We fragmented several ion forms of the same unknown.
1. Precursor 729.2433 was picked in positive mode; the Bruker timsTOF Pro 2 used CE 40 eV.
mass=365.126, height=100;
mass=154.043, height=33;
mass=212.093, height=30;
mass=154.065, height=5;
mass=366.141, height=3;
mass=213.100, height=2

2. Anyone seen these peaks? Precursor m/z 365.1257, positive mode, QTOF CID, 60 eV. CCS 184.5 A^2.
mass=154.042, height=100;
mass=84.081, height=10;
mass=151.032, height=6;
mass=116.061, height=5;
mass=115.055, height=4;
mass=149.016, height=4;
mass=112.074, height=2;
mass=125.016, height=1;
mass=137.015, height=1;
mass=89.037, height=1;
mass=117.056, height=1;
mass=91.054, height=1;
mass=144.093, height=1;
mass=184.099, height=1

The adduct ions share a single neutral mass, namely 364.1180 from 729.2433 as [2M+H]+; 364.1184 from 365.1257 as [M+H]+.
{"formula": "C18H21ClN2O4", "fragments": "from the [M+H]+ precursor, 154.042 C8H9ClN+, 151.032 C9H8Cl+, 116.061 C9H8+, 115.055 C9H7+, 84.081 C5H10N+", "smiles": "CN1C(=O)CC(C(=O)N2CCCC(C(=O)O)C2)C1c1cccc(Cl)c1"}
